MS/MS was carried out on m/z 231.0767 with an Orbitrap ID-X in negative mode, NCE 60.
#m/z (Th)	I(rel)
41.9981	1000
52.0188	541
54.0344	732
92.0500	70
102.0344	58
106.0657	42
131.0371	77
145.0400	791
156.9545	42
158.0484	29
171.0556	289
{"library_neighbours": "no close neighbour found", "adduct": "[M-H]-", "formula": "C12H12N2O3", "smiles": "Cn1c(CCC(=O)O)nc(=O)c2ccccc21"}
